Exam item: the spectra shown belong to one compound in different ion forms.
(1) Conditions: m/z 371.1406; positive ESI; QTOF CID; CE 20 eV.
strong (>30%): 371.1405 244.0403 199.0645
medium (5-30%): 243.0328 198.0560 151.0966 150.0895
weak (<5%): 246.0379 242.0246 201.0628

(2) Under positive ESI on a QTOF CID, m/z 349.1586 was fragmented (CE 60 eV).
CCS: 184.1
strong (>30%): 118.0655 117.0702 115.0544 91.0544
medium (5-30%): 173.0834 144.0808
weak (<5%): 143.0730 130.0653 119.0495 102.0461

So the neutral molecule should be 348.1514 from 371.1406 as [M+Na]+; 348.1513 from 349.1586 as [M+H]+.
formula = C18H24N2O3S
fragments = from the [M+Na]+ precursor, 244.0403 C11H11NNaO2S+; 243.0328 C11H10NNaO2S+; 199.0645 C7H14NNaO2S+; 151.0966 C7H14NNaO+; 150.0895 C7H13NNaO+
name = N-tert-butyl-2-{[2-(4-methylphenyl)-1,3-oxazol-4-yl]methanesulfinyl}propanamide
smiles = Cc1ccc(-c2nc(CS(=O)C(C)C(=O)NC(C)(C)C)co2)cc1
